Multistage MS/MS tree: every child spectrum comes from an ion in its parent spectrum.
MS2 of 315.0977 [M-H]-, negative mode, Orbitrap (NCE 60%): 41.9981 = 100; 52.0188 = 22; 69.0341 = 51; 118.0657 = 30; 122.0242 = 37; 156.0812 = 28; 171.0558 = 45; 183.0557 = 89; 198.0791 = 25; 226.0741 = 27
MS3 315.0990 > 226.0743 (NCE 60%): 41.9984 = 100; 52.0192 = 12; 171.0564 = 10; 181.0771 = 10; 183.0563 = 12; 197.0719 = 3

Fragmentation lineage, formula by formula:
C16H15N2O5- -(C3H5O3)-> C13H10N2O2-
{"formula": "C16H16N2O5", "smiles": "CC(NC(=O)c1noc2c1COCC2)(C(=O)O)c1ccccc1"}
